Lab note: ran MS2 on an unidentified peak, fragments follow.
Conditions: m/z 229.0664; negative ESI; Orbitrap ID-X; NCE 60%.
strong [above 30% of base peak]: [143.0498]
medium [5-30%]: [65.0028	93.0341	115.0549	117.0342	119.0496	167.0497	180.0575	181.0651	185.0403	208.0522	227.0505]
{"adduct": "[M-H]-", "formula": "C14H11FO2", "smiles": "Oc1ccc(C=Cc2cc(O)cc(F)c2)cc1"}
